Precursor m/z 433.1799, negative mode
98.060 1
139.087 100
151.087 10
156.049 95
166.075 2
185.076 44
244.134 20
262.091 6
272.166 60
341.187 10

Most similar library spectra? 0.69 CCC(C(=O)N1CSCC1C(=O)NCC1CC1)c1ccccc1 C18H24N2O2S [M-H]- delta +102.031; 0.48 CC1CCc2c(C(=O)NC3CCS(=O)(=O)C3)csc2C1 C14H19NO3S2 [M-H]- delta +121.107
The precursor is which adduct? [M+HCOO]-
Candidate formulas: C19H30FO5P (+0.5 ppm), C21H28N2O3S (-0.9 ppm), C12H30FN6O3PS (-1.2 ppm), C15H31Cl2FN4O2 (+2.3 ppm); 96 CHNOPSFCl formulas within 10 ppm
Anyone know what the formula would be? C21H28N2O3S
Proposed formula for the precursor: C22H29N2O5S-
Note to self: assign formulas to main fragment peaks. 185.076 C8H13N2OS-, 156.049 C7H10NOS-, 139.087 C7H11N2O-
Resolved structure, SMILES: COc1ccc2c(c1)CCCC2CC(=O)N1CSCC1C(=O)NCC1CC1
Q: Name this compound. N-(cyclopropylmethyl)-3-[2-(6-methoxy-1,2,3,4-tetrahydronaphthalen-1-yl)acetyl]-1,3-thiazolidine-4-carboxamide
Instrument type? Bruker timsTOF Pro 2
Energy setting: 40 eV
Collision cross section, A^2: 201.2
